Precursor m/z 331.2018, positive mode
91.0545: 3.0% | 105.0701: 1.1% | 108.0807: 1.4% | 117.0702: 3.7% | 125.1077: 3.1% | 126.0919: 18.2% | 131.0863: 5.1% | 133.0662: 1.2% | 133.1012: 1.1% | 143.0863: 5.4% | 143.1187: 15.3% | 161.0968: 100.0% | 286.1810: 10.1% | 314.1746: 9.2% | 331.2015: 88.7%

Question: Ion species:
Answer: [M+H]+
Question: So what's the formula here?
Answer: C19H26N2O3
Question: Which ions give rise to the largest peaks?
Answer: 161.0968 C11H13O+; 143.1187 C7H15N2O+; 126.0919 C7H12NO+
Question: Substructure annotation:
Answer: amide; benzene ring
Question: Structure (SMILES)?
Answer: NC(=O)C1CCC(NC(=O)C2(c3ccccc3)CCOCC2)CC1
Question: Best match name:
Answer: N-(4-carbamoylcyclohexyl)-4-phenyloxane-4-carboxamide
Question: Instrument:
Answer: Bruker timsTOF Pro 2
Question: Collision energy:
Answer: 20 eV
Question: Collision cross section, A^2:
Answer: 180.6
